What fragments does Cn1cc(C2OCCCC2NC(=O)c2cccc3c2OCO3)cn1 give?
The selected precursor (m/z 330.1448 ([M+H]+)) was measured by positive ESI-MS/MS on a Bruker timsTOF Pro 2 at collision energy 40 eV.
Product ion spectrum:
65.0391	2	C5H5+
82.0656	2	C5H8N+
83.0496	4	C5H7O+
83.0608	7	C4H7N2+
95.0610	88	C5H7N2+
109.0400	3	C5H5N2O+
109.0766	17	C6H9N2+
121.0295	4	C7H5O2+
121.0765	3	C7H9N2+
123.0562	5	C6H7N2O+
124.0766	3	C7H10NO+
135.0925	2	C8H11N2+
137.0719	37	C7H9N2O+
138.0929	3	C8H12NO+
147.0919	2	C9H11N2+
149.0241	88	C8H5O3+
165.1031	100	C9H13N2O+
166.0509	4	C8H8NO3+
CCS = 178.3
